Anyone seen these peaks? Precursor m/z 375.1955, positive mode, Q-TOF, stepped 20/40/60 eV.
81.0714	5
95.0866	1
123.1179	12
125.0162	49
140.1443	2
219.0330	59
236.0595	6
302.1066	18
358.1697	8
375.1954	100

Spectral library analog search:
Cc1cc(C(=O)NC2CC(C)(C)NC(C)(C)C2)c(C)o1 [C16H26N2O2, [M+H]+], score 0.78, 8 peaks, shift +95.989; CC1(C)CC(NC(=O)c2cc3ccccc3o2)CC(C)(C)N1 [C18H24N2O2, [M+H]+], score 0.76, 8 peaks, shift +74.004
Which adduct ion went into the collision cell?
[M+H]+
Monoisotopic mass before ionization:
374.1873
Which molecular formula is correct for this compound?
C20H27ClN4O
Main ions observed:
358.1697 C20H25ClN3O+, 302.1066 C16H17ClN3O+, 219.0330 C11H8ClN2O+, 125.0162 C7H6Cl+, 123.1179 C9H15+
Are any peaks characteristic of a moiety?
125.0162 = chlorobenzyl
Name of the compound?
1-[(2-chlorophenyl)methyl]-N-(2,2,6,6-tetramethylpiperidin-4-yl)-1H-pyrazole-4-carboxamide
Best-matching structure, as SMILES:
CC1(C)CC(NC(=O)c2cnn(Cc3ccccc3Cl)c2)CC(C)(C)N1
